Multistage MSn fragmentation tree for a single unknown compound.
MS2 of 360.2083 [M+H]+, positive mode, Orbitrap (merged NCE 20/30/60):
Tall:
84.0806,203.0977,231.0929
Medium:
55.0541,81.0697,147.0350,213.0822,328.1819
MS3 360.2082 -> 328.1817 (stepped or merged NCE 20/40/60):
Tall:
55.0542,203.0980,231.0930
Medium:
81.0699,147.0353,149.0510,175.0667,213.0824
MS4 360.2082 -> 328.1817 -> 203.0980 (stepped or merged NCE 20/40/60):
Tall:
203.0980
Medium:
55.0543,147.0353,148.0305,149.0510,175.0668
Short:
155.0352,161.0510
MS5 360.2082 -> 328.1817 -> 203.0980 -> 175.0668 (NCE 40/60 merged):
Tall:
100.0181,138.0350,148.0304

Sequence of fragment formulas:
C20H27FN3O2+ -(CH4O)-> C19H23FN3O+ -(C7H11NO)-> C12H12FN2+ -(C2H4)-> C10H8FN2+
- Which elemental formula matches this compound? C20H26FN3O2
- Deduced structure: COC1CCCC1CNC(=O)C1CCN(c2ccc(C#N)cc2F)CC1
